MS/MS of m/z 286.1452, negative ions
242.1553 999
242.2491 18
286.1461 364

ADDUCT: [M-H]-
FORMULA: C17H21NO3
PRECURSOR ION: C17H20NO3-
FRAGMENTS: 242.1553 C16H20NO-
SMILES: O=C(O)c1cccc2c1CCCN2C(=O)CC1CCCC1
NAME: 1-(2-cyclopentylacetyl)-1,2,3,4-tetrahydroquinoline-5-carboxylic acid
INSTRUMENT: Bruker timsTOF Pro 2
COLLISION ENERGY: 20 eV
CCS: 176.4
